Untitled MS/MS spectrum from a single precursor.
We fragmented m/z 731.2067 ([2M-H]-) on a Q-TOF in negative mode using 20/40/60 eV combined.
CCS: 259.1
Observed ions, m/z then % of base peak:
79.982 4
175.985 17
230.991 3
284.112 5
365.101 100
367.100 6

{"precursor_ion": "C34H43N4O6S4-", "fragments": "284.112 C17H18NOS-, 175.985 C5H6NO2S2-, 79.982 H2NO2S-", "formula": "C17H22N2O3S2", "smiles": "CCCC(C(=O)NCCc1ccc(S(N)(=O)=O)s1)c1ccccc1"}
